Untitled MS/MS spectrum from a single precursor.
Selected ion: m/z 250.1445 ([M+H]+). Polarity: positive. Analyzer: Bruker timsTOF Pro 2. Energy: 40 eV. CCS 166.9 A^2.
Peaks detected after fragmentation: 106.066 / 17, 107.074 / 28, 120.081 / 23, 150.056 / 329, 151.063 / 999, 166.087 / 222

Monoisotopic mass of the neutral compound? 249.1365. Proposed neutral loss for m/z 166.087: C5H8O. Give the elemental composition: C14H19NO3. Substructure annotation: ester; aniline nitrogen; benzene ring. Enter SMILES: CN(C)c1cccc(C(=O)OCC2CCCO2)c1.
